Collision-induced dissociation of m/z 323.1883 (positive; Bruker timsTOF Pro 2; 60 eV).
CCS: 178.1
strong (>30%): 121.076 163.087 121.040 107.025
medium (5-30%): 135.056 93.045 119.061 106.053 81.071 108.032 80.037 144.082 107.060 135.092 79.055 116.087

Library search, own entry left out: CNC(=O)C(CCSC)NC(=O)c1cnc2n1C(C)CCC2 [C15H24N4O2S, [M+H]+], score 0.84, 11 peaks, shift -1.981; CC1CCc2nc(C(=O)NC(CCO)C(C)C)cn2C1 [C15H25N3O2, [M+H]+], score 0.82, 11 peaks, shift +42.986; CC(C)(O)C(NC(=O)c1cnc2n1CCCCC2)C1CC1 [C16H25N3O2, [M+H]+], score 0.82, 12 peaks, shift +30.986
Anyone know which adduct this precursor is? [M+H]+
Provide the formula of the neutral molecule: C16H23FN4O2
The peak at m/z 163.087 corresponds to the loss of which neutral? C7H13FN2O
Propose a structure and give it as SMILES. NC(=O)C(F)C1CCN(C(=O)c2cnc3n2CCCCC3)CC1
